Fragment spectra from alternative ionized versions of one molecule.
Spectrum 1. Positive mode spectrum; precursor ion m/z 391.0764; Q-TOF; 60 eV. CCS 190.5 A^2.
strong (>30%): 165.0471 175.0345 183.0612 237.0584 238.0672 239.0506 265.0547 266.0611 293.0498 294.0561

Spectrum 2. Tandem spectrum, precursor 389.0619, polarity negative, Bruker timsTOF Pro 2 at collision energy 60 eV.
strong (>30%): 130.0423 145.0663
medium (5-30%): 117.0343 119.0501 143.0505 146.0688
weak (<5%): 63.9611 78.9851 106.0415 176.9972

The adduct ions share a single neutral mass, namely 390.0691 from 391.0764 as [M+H]+, 390.0692 from 389.0619 as [M-H]-.
Formula	C18H15FN2O5S
Fragments	from the [M-H]- precursor, 143.0505 C10H7O-; 130.0423 C9H6O-; 119.0501 C8H7O-; 117.0343 C8H5O-; 78.9851 CH3O2S-
Smiles	CS(=O)(=O)Cc1c(C(=O)Nc2ccc(F)c(C(N)=O)c2)oc2ccccc12
